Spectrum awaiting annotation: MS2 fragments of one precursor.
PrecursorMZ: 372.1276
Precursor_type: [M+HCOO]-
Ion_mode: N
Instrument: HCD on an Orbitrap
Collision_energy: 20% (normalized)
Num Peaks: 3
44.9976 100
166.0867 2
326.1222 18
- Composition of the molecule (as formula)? C19H21NO2S
- Structure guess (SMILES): O=C(NCC(O)c1ccc(-c2cccs2)cc1)C1CC=CCC1
